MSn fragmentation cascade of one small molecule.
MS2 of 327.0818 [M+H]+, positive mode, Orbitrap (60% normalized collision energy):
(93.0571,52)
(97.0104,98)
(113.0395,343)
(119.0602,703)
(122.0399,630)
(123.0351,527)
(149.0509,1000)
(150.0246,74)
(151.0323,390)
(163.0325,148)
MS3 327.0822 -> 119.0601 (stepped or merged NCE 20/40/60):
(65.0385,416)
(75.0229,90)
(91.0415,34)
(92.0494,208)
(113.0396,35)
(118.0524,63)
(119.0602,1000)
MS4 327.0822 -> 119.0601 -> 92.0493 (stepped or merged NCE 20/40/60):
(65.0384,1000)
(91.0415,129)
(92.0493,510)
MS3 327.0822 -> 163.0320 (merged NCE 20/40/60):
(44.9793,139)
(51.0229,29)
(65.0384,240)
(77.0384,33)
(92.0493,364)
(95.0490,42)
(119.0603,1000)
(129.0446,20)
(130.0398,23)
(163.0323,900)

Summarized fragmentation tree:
C15H12FN6S+ -(C8H5FN4S)-> C7H7N2+ -(CHN)-> C6H6N+
C15H12FN6S+ -(C7H5FN4)-> C8H7N2S+
formula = C15H11FN6S
smiles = Fc1ccc(-n2nnnc2CSc2nc3ccccc3[nH]2)cc1
